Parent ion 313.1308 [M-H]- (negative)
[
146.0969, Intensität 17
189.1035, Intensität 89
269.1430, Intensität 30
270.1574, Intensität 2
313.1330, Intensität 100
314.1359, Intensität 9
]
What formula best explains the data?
C16H18N4O3
Assigned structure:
O=C(O)Cn1ccc(NC(=O)C2(c3cccnc3)CCCC2)n1
Instrument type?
Bruker timsTOF Pro 2
Which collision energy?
stepped 20/40/60 eV
CCS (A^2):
173.0
